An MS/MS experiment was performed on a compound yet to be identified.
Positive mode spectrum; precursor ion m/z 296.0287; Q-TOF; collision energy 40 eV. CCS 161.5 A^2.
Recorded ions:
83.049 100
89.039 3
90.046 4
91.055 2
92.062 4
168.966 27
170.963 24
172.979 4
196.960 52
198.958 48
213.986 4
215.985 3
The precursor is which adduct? [M+H-NH3]+
Neutral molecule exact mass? 312.0473
Annotated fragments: 213.986 C8H9BrNO+; 196.960 C8H6BrO+; 168.966 C7H6Br+; 92.062 C7H8+; 83.049 C5H7O+
Proposed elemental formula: C13H17BrN2O2
Compute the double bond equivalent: 6
Report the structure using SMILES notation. Cc1cc(Br)cc(C(=O)NC(C)(C)CC(N)=O)c1
